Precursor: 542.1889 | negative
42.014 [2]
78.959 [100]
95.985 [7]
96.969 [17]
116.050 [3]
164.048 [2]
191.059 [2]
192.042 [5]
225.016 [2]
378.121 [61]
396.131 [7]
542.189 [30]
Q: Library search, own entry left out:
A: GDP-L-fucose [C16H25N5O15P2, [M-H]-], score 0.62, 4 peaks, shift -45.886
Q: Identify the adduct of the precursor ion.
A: [M-H]-
Q: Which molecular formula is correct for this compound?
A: C23H34N3O10P
Q: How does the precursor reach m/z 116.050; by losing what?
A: C15H27N2O10P
Q: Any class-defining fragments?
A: 96.969 = dihydrogen phosphate, 78.959 = metaphosphate
Q: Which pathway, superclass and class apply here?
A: Amino acids and Peptides / Small peptides / Dipeptides
Q: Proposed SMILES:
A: C(Cc1c[nH]c2ccccc12)(NC(=O)C(CC(C)C)NP(=O)(O)OC1OC(C)C(O)C(O)C1O)C(=O)O
Q: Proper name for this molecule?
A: phosphoramidon
Q: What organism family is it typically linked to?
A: Streptomycetaceae
Q: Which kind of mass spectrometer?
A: Orbitrap ID-X
Q: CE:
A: NCE 20/30/60 merged
